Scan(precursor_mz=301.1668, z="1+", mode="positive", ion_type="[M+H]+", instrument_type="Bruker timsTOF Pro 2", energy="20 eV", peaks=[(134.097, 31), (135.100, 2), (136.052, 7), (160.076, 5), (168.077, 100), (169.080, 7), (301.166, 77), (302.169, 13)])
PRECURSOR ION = C16H21N4O2+
FRAGMENTS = 168.077 C7H10N3O2+, 160.076 C10H10NO+, 136.052 C6H6N3O+, 134.097 C9H12N+
FORMULA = C16H20N4O2
RDBE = 9
GROUPS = methoxy, urea, benzene ring, pyrazole
SMILES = COCCn1cc(NC(=O)N2CCc3ccccc3C2)cn1
